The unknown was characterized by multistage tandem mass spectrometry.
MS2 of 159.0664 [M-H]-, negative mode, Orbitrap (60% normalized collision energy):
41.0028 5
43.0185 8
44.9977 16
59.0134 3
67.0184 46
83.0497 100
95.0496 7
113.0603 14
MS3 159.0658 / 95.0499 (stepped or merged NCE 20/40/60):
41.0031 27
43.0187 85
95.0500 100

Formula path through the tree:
C7H11O4-, minus CH4O3 gives C6H7O-
Q: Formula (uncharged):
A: C7H12O4
Q: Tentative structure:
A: O=C(O)C(O)C1CCOCC1
